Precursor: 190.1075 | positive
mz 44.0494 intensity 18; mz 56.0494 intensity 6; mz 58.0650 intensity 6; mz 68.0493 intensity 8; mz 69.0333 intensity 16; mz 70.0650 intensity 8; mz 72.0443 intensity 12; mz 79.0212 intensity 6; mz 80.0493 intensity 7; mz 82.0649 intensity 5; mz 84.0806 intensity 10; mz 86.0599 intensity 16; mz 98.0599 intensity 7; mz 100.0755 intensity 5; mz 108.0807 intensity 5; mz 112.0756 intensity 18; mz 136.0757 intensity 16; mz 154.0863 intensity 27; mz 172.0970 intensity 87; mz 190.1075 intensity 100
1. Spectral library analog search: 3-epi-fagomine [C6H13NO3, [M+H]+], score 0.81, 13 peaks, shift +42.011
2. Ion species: [M+H]+
3. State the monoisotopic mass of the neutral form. 189.1001
4. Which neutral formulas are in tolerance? C8H15NO4 (+0.6 ppm)
5. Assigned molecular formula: C8H15NO4
6. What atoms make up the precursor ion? C8H16NO4+
7. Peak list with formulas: 172.0970 C8H14NO3+, 154.0863 C8H12NO2+, 136.0757 C8H10NO+, 112.0756 C6H10NO+, 86.0599 C4H8NO+, 72.0443 C3H6NO+, 69.0333 C4H5O+, 44.0494 C2H6N+
8. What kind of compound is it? Organoheterocyclic compounds > Indolizidines
9. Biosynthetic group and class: Alkaloids / Lysine alkaloids / Indolizidine alkaloids
10. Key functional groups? alcohol; tertiary amine; piperidine; pyrrolidine
11. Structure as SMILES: OC1CN2CCC(O)C2C(O)C1O
12. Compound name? castanospermine
13. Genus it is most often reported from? Castanospermum
14. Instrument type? Orbitrap ID-X
15. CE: NCE 20/30/60 merged
